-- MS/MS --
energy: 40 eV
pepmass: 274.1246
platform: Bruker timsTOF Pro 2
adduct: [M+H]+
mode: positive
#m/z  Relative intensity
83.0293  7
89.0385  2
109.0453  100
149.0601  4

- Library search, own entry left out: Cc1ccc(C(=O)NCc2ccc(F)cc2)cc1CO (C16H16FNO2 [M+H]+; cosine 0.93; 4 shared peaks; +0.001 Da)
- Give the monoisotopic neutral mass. 273.1165
- Which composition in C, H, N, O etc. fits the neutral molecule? C16H16FNO2
- Peaks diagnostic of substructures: 109.0453 = fluorobenzyl
- Substructure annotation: amide, methoxy, benzene ring, aryl fluoride
- 2D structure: COCc1cccc(C(=O)NCc2ccc(F)cc2)c1
- Which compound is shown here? N-[(4-fluorophenyl)methyl]-3-(methoxymethyl)benzamide
